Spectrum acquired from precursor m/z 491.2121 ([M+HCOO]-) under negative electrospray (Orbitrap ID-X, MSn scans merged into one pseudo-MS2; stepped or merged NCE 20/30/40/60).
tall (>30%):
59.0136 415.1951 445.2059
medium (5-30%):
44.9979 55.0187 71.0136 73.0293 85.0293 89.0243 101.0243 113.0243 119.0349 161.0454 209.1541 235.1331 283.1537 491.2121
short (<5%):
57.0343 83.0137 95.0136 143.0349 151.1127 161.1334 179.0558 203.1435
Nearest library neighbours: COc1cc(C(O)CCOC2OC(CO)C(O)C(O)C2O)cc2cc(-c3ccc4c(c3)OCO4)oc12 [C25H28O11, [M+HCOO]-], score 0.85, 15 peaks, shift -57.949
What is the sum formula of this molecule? C21H34O10
Can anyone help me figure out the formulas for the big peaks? 445.2059 C21H33O10-, 415.1951 C20H31O9-, 59.0136 C2H3O2-
Which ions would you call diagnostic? 113.0243 = hexuronic-acid or hexose ring fragment; 59.0136 = acetate or sugar cross-ring ion
How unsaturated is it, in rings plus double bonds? 5
NP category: Terpenoids / Sesquiterpenoids / Guaiane sesquiterpenoids
Which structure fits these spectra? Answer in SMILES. CC(=O)C1CC(C(C)(C)OC2OC(CO)C(O)C(O)C2O)CCC2(CO)OC(=O)CC12
Source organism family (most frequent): Asteraceae
